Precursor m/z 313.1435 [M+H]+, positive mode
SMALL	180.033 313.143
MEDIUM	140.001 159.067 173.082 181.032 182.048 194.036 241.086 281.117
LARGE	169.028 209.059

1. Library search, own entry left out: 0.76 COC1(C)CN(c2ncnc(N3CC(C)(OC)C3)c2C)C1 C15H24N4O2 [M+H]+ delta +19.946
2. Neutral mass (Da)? 312.1353
3. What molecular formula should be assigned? C14H21ClN4O2
4. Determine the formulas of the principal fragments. 281.117 C13H18ClN4O+, 241.086 C10H14ClN4O+, 182.048 C8H9ClN3+, 180.033 C8H7ClN3+, 173.082 C9H9N4+, 159.067 C8H7N4+, 140.001 C5H3ClN3+
5. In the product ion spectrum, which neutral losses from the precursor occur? CH4O (methanol) to 281.117
6. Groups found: methoxy; pyrimidine; aryl chloride
7. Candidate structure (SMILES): c1(N2CC(C)(OC)C2)nc(N2CC(C)(OC)C2)ncc1Cl
8. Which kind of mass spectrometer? Bruker timsTOF Pro 2
9. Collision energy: 40 eV
10. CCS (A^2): 175.9
